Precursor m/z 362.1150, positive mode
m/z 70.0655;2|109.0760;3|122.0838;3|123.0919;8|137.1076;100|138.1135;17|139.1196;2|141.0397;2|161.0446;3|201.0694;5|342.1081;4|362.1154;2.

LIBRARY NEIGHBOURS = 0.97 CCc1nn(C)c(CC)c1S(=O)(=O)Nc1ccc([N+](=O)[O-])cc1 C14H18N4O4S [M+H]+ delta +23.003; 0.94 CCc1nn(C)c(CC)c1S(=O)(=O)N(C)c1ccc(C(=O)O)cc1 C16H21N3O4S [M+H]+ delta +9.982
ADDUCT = [M+H]+
NEUTRAL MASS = 361.1072
CANDIDATE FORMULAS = C18H20NO5P (-0.5 ppm), C15H18F3N3O2S (+1.5 ppm), C15H21FNO6P (-3.7 ppm), C18H15N7S (-9.0 ppm); 101 CHNOPSFCl formulas within 10 ppm
FORMULA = C15H18F3N3O2S
FRAGMENTS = 201.0694 C8H13N2O2S+; 137.1076 C8H13N2+; 123.0919 C7H11N2+
SMILES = CCc1nn(C)c(CC)c1S(=O)(=O)Nc1ccccc1C(F)(F)F
INSTRUMENT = Bruker timsTOF Pro 2
COLLISION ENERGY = 40 eV
CCS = 170.7
